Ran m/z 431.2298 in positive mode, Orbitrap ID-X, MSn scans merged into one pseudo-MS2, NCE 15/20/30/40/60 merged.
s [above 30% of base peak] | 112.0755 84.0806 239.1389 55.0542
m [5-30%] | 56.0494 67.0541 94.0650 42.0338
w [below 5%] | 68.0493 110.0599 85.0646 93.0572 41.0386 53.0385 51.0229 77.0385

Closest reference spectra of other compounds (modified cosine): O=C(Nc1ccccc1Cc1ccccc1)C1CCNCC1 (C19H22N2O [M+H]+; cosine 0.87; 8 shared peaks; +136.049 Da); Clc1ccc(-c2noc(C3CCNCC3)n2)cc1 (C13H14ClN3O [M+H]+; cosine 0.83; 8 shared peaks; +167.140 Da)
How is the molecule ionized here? [M+H]+
Calculate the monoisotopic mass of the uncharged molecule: 430.2216
Formula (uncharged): C22H30N4O5
Label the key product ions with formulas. 112.0755 C6H10NO+, 94.0650 C6H8N+, 84.0806 C5H10N+, 68.0493 C4H6N+, 67.0541 C5H7+, 56.0494 C3H6N+, 55.0542 C4H7+, 42.0338 C2H4N+
Give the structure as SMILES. c1(N2CCC(C(=O)NCC3CCCO3)CC2)nc(-c2ccc(OCC)c(OC)c2)no1
Library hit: 1-[3-(4-ETHOXY-3-METHOXYPHENYL)-1,2,4-OXADIAZOL-5-YL]-N-[(OXOLAN-2-YL)METHYL]PIPERIDINE-4-CARBOXAMIDE
